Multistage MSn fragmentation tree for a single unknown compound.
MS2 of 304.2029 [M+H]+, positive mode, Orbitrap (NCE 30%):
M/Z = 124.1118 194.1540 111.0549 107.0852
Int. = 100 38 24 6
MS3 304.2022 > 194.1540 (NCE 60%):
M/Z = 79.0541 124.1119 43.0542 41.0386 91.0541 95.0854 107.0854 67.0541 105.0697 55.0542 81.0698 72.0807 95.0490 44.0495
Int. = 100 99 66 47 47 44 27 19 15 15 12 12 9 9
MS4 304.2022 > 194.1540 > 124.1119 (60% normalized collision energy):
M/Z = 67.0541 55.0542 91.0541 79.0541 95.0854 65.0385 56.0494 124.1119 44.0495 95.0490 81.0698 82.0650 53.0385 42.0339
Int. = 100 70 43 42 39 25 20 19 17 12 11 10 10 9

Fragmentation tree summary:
C17H26N3O2+ -(C5H6N2O)-> C12H20NO+ -(C4H6O)-> C8H14N+
Empirical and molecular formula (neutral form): C17H25N3O2. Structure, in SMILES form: Cc1cnc(OCC23CCCC2CN(C(=O)C(C)C)C3)nc1.
